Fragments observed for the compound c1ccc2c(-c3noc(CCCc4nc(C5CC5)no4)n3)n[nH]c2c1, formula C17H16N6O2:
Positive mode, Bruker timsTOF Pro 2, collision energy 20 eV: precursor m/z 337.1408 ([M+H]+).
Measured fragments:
83.0607 30
96.0448 14
125.0715 21
137.0716 21
151.0873 35
159.0675 87
179.0826 94
337.1414 100
Ion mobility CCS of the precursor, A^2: 175.2
